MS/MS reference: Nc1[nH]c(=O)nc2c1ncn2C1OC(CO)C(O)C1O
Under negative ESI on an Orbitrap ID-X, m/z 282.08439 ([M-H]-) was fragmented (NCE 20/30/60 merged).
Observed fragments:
dominant (>30%): [150.04203,107.03604]
intermediate (5-30%): [282.08307]
minor (<5%): [108.02001,182.01375]
